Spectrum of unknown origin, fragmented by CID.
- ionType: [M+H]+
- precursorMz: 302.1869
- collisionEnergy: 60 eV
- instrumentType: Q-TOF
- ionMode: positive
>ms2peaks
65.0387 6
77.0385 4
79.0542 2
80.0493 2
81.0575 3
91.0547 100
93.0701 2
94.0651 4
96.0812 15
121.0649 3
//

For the [M+H]+ case the neutral comes to 302.1869 - 1.0073 = 301.1796 Da.
Taking C17H23N3O2 from the 14 candidates at 10 ppm (+2.0 ppm error, RDBE 8).
Explained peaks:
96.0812 C6H10N+, loss of C11H14N2O2
94.0651 C6H8N+, loss of C11H16N2O2
91.0547 C7H7+, loss of C10H17N3O2; benzyl/tropylium
77.0385 C6H5+, loss of C11H19N3O2; phenyl
65.0387 C5H5+, loss of C12H19N3O2
Portions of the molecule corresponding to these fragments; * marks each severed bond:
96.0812 *C1CCN(C)CC1
94.0651 *CC1CCN(*)CC1
91.0547 *Cc1ccccc1*
77.0385 *c1ccccc1*
The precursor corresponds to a C17H23N3O2 species with structure COc1ccccc1Cc1noc(CC2CCN(C)CC2)n1.
